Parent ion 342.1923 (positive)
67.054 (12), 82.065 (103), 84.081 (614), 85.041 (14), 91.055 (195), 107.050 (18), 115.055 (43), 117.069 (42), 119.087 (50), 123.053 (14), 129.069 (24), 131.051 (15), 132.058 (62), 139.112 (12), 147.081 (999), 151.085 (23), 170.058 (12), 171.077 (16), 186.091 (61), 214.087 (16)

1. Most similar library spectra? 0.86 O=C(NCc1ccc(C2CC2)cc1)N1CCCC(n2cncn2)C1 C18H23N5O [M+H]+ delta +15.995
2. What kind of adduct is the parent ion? [M+H]+
3. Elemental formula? C18H23N5O2
4. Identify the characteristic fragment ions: 91.055 = benzyl/tropylium; 84.081 = tetrahydropyridinium (piperidine type)
5. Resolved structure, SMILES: N(C(=O)c1cn(C2CCNCC2)nn1)C1CCc2c(OC)cccc21
6. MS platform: Bruker timsTOF Pro 2
7. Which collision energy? 40 eV
8. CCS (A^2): 202.2
